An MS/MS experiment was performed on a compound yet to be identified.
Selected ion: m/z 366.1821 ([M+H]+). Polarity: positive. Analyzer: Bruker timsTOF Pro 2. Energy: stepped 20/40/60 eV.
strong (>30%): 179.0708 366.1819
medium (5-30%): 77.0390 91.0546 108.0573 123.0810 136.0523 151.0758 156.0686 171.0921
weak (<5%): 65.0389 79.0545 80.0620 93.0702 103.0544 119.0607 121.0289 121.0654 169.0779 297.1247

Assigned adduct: [M+H]+. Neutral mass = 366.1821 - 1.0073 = 365.1748 Da.
Candidate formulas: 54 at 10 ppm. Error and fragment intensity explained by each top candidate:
C14H23N9OS +0.5 ppm, 100%
C18H24FN3O4 -0.7 ppm, 100%
C19H28NO4P -2.1 ppm, 100%
C21H23N3O3 +2.4 ppm, 100%
C20H28ClNO3 -2.6 ppm, 100%
Parsimony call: C21H23N3O3 (+2.4 ppm, RDBE 12) beats C14H23N9OS, which covers the fragments equally but needs more heteroatom kinds.
Subformula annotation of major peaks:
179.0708 C10H11O3+, loss of C11H13N3
171.0921 C11H11N2+, loss of C10H13NO3
156.0686 C10H8N2+, loss of C11H16NO3
151.0758 C9H11O2+, loss of C12H13N3O
123.0810 C8H11O+, loss of C13H13N3O2
91.0546 C7H7+, loss of C14H17N3O3
77.0390 C6H5+, loss of C15H19N3O3; phenyl
The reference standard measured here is 2-[1-(3,5-dimethoxy-4-methylbenzoyl)pyrrolidin-2-yl]-1H-1,3-benzodiazole, C21H23N3O3, COc1cc(C(=O)N2CCCC2c2nc3ccccc3[nH]2)cc(OC)c1C.
